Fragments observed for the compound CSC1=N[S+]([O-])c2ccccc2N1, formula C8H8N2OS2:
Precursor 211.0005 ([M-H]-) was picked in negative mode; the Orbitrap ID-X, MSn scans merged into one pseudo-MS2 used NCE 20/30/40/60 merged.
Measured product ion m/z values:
m/z (Th)	Abund
164.0045	100
132.0327	28
210.9998	27
57.9755	19
162.9970	10
115.0301	8
116.0379	7
135.0021	4
